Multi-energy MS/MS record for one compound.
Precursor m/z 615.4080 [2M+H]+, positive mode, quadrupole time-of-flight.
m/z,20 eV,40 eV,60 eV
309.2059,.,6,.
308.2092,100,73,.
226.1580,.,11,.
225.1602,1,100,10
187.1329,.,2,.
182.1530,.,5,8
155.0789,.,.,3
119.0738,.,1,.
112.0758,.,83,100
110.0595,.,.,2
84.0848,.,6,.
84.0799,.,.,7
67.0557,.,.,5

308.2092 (C15H26N5O2+) is most intense at low collision energy but is overtaken by 112.0758 (C6H10NO+) at high collision energy.
1. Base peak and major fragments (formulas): 308.2092 C15H26N5O2+; 225.1602 C12H21N2O2+; 112.0758 C6H10NO+
2. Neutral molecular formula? C15H25N5O2
3. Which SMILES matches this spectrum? CC(C)C(C)NC(=O)C1CCN(C(=O)Nc2cn[nH]c2)CC1
